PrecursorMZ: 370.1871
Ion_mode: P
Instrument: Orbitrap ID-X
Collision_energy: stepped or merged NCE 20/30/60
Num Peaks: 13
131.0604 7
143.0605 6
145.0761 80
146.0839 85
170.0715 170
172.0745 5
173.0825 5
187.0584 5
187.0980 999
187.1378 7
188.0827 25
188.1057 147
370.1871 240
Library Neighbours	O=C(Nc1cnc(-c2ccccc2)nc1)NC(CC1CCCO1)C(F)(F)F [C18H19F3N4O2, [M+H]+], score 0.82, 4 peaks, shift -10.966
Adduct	[M+H]+
Formula	C19H23N5O3
Fragments	188.1057 C10H12N4+; 187.0980 C10H11N4+; 170.0715 C10H8N3+
Class	Benzodiazines
Smiles	COc1cc(NCc2ccc3nc(N)nc(N)c3c2C)cc(OC)c1OC
Name	trimetrexate
